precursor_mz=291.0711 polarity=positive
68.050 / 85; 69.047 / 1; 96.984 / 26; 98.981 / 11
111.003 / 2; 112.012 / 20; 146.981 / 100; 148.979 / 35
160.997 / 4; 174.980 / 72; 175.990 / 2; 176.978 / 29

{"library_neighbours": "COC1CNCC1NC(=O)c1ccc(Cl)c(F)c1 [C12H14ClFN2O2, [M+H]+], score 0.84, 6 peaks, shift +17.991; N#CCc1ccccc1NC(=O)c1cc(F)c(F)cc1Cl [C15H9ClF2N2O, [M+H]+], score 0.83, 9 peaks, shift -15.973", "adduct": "[M+H]+", "candidate_formulas": "C12H13ClF2N2O2 (+1.6 ppm), C9H14ClF3N2O3 (-2.3 ppm), C11H16FN2O2PS (-5.5 ppm), C8H17F2N2O3PS (-9.4 ppm); 49 CHNOPSFCl formulas within 10 ppm", "formula": "C12H13ClF2N2O2", "precursor_ion": "C12H14ClF2N2O2+", "fragments": "146.981 C6H2ClF2+, 112.012 C6H2F2+, 68.050 C4H6N+", "smiles": "COC1CNCC1NC(=O)c1cc(F)c(F)cc1Cl", "instrument": "Bruker timsTOF Pro 2", "collision_energy": "60 eV", "ccs": "161.7"}
